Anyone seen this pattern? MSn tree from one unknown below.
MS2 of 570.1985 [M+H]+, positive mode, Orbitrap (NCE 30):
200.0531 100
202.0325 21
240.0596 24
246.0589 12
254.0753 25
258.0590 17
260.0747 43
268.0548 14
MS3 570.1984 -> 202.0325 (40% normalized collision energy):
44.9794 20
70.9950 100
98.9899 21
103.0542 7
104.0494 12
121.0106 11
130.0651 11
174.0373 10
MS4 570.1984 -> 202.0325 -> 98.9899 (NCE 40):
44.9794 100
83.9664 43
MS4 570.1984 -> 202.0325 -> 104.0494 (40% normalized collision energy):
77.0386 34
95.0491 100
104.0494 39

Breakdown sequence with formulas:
C31H32N5O2S2+ -(C20H24N4OS)-> C11H8NOS+ -(C4H2OS)-> C7H6N+
{"formula": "C31H31N5O2S2", "smiles": "COCCCc1sc(-c2ccccc2)nc1C(=O)Nc1ccccc1-c1nc2cc(CN3CCCC3)cnc2s1"}
